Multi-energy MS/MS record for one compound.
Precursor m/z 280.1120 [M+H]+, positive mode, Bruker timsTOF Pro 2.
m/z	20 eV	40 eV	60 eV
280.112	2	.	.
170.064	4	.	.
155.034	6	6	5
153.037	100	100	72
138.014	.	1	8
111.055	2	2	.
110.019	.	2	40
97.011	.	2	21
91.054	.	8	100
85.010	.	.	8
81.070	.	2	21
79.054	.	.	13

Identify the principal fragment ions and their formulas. 153.037 C8H9OS+, 110.019 C6H6S+, 97.011 C5H5S+. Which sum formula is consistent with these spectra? C13H17N3O2S. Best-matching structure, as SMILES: CCc1cc(C(=O)NCCc2nc(C)no2)sc1C.
